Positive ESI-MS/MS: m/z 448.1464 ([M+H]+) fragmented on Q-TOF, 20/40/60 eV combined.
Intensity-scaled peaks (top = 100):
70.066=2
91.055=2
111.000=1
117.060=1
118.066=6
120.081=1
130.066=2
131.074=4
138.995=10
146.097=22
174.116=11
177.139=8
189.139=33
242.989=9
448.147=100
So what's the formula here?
C22H26ClN3O3S
Structure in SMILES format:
CN1CCN(c2ccccc2CNC(=O)C2(S(=O)(=O)c3ccc(Cl)cc3)CC2)CC1
